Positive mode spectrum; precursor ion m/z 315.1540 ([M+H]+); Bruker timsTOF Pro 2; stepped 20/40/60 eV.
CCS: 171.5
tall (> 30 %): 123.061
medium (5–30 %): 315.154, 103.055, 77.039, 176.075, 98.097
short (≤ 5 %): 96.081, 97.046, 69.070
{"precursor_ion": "C15H24FN2O2S+", "formula": "C15H23FN2O2S", "smiles": "Cc1ccc(CNC2CCN(S(C)(=O)=O)CC2C)cc1F", "name": "N-[(3-fluoro-4-methylphenyl)methyl]-1-methanesulfonyl-3-methylpiperidin-4-amine"}
